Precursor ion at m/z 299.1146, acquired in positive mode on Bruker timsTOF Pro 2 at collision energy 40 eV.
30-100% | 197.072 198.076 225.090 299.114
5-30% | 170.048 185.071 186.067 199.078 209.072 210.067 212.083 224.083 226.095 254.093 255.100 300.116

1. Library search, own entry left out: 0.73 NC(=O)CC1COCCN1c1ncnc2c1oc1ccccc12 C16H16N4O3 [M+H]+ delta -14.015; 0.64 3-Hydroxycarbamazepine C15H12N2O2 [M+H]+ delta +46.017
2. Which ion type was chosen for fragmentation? [M+H]+
3. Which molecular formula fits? C15H14N4O3
4. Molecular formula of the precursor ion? C15H15N4O3+
5. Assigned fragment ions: 255.100 C14H13N3O2+; 254.093 C14H12N3O2+; 224.083 C13H10N3O+; 212.083 C12H10N3O+; 210.067 C12H8N3O+; 209.072 C13H9N2O+; 197.072 C12H9N2O+; 186.067 C10H8N3O+
6. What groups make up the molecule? amide; benzene ring; morpholine; furan; pyrimidine
7. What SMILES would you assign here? c1ccc2oc3c(N4CCOCC4C(N)=O)ncnc3c2c1
